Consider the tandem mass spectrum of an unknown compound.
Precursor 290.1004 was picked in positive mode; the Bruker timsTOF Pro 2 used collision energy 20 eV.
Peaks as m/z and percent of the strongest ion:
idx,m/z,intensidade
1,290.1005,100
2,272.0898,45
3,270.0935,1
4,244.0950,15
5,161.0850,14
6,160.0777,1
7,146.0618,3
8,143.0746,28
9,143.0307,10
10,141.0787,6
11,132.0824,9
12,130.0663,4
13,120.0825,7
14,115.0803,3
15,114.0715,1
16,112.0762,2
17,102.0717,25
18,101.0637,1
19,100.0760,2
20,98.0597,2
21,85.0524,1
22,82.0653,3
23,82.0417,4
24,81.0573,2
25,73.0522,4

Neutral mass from [M+H]+: 290.1004 - 1.0073 = 289.0931 Da.
Mass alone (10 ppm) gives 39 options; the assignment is C13H14F3NO3, error +1.9 ppm, RDBE 6.
Working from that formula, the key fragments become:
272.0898 C13H13F3NO2+, loss of water (H2O)
244.0950 C12H13F3NO+, loss of CH2O2
161.0850 C7H12FNO2+, loss of C6H3F2O
143.0746 C7H10FNO+, loss of C6H5F2O2
102.0717 C5H9FN+, loss of C8H6F2O3
Substructure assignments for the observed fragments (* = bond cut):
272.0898 *CC1CC(F)CN1C(=O)COc1ccc(F)cc1F
161.0850 *CC(=O)N1CC(F)CC1CO
143.0746 *CC(=O)N1CC(F)CC1C*
102.0717 *CC1CC(F)CN1*
Matched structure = 2-(2,4-difluorophenoxy)-1-[(2S,4S)-4-fluoro-2-(hydroxymethyl)pyrrolidin-1-yl]ethan-1-one, C13H14F3NO3, O=C(COc1ccc(F)cc1F)N1CC(F)CC1CO
